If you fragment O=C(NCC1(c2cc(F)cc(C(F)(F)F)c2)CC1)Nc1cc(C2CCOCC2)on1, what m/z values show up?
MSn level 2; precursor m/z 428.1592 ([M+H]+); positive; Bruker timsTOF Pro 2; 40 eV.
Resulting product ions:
mz 109.0657 abund 7
mz 148.0690 abund 20
mz 169.0980 abund 69
mz 177.0375 abund 51
mz 182.0348 abund 7
mz 189.0328 abund 11 C9H5F4+
mz 195.0772 abund 93 C9H11N2O3+
mz 197.0581 abund 44
mz 212.1041 abund 34 C9H14N3O3+
mz 214.0850 abund 7
mz 217.0644 abund 100
mz 234.0907 abund 43
CCS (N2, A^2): 196.2
